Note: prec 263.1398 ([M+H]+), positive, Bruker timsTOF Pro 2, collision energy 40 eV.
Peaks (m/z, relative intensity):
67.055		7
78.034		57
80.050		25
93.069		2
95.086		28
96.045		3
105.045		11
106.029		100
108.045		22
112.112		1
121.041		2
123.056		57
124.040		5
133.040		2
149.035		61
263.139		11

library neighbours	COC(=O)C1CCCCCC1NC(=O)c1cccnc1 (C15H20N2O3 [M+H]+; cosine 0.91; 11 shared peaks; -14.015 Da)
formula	C14H18N2O3
fragments	123.056 C6H7N2O+, 106.029 C6H4NO+, 78.034 C5H4N+
groups	carboxylic acid, amide, pyridine
name	2-(pyridine-3-amido)cycloheptane-1-carboxylic acid
smiles	O=C(NC1CCCCCC1C(=O)O)c1cccnc1
